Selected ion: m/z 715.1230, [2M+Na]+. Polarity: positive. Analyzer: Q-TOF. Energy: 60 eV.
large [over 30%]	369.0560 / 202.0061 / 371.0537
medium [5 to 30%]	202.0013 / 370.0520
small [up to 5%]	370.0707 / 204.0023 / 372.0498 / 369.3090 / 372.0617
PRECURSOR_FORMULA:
C32H30Cl2N8NaO2S2+
Which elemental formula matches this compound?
C16H15ClN4OS
Proposed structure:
O=C(NCc1cn2ccsc2n1)N1CCc2ccc(Cl)cc2C1
